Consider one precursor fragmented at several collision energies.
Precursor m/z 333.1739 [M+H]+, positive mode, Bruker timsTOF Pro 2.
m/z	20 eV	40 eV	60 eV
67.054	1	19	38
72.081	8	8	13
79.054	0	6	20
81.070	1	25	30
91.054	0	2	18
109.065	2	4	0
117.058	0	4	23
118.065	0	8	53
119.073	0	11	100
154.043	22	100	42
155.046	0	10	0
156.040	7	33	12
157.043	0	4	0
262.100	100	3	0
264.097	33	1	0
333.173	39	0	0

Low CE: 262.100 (C15H17ClNO+) most intense. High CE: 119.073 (C8H9N+) most intense.
- Main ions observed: 262.100 C15H17ClNO+, 154.043 C8H9ClN+, 119.073 C8H9N+, 118.065 C8H8N+, 117.058 C8H7N+, 91.054 C7H7+, 81.070 C6H9+, 79.054 C6H7+
- Which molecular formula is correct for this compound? C19H25ClN2O
- Compound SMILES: O=C(CC1C=CCC1)NCC(c1cccc(Cl)c1)N1CCCC1
